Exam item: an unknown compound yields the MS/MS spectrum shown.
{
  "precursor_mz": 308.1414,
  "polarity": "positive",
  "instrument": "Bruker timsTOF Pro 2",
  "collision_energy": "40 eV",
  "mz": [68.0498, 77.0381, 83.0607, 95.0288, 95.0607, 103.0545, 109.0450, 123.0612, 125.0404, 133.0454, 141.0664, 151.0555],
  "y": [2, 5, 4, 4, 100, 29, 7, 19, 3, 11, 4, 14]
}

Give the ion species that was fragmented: [M+H]+
Anyone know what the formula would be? C15H18FN3O3
Structure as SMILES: Cc1cnn(CC(=O)NCC(O)COc2ccc(F)cc2)c1
